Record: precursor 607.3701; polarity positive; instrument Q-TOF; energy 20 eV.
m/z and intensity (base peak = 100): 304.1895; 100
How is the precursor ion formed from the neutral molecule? [2M+H]+. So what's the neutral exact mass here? 303.1808. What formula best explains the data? C14H21N7O. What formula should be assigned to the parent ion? C28H43N14O2+.
